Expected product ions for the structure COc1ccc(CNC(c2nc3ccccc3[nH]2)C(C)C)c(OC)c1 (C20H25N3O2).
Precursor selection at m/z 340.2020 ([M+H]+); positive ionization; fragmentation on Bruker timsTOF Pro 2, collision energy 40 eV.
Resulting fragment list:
strong (>30%): 121.065 [C8H9O+] 151.076 [C9H11O2+]
medium (5-30%): 91.055 [C7H7+]
weak (<5%): 77.039 [C6H5+]
Collision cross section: 180.8
